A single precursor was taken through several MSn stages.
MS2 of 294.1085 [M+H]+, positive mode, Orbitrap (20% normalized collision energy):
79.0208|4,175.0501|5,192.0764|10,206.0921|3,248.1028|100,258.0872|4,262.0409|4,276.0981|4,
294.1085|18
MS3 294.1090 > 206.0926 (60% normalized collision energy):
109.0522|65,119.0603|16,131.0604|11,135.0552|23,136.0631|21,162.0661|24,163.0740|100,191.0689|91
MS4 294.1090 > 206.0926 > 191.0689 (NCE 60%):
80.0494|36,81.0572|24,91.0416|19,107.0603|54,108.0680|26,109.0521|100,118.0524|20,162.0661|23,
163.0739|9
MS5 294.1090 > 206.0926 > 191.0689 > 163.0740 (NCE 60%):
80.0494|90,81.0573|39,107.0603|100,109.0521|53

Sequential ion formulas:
C13H16N3O5+ -(C3H4O3)-> C10H12N3O2+ -(CH3)-> C9H9N3O2+ -(CO)-> C8H9N3O+
Formula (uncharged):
C13H15N3O5
Resolved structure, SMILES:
Cc1cc(C(=O)NCC(C)(O)C(=O)O)c2c(C)noc2n1
